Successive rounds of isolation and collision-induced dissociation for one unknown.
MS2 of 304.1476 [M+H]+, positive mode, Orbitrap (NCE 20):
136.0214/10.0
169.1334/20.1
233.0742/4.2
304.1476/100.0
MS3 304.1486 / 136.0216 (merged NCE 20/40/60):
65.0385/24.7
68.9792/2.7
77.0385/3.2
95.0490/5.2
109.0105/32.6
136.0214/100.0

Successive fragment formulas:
C16H22N3OS+, minus C9H16N2O gives C7H6NS+
- What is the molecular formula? C16H21N3OS
- Write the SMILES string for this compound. O=C(NCCCCN1CCCC1)c1nc2ccccc2s1
